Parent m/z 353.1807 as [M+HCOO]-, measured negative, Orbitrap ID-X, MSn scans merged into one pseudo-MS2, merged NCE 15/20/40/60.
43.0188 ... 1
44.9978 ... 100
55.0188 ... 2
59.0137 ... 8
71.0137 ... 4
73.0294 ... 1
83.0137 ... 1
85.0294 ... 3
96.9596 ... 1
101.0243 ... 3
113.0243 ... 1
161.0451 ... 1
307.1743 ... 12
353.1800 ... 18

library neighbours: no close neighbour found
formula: C14H28O7
rdbe: 1
smiles: CC(C)CCC(O)CCOC1OC(CO)C(O)C(O)C1O
